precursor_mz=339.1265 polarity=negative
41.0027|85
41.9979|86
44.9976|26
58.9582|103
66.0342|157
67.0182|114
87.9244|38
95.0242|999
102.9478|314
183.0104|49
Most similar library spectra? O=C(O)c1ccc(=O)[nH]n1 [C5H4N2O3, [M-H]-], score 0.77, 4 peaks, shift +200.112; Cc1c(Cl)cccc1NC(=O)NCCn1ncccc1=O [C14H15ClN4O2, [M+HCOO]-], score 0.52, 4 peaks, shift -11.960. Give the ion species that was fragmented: [M-H]-. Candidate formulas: C10H19ClF2N8O (-0.2 ppm), C11H22F5N2O2P (-0.4 ppm), C18H17FN4O2 (+0.7 ppm), C13H20F4N4S (-2.1 ppm), C10H21FN6O4S (+2.6 ppm); 28 CHNOPSFCl formulas within 5 ppm. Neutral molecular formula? C18H17FN4O2. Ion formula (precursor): C18H16FN4O2-. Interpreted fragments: 41.9979 CNO-; 41.0027 C2HO-. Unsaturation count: 12. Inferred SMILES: O=C(NCC(Cc1cccc(F)c1)n1cccc1)c1ccc(=O)[nH]n1. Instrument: Orbitrap ID-X. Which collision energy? NCE 60%.
